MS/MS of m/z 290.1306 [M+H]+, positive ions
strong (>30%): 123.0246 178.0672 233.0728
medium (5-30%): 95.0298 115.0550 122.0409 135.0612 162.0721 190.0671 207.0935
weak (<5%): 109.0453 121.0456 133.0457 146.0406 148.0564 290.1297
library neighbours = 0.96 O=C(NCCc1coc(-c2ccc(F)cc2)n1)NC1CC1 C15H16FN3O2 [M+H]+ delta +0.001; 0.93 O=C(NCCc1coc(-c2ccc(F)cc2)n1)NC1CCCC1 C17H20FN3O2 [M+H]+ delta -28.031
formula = C15H16FN3O2
smiles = C=CCNC(=O)NCCc1coc(-c2ccc(F)cc2)n1
instrument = Bruker timsTOF Pro 2
collision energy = 20/40/60 eV combined
ccs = 164.4
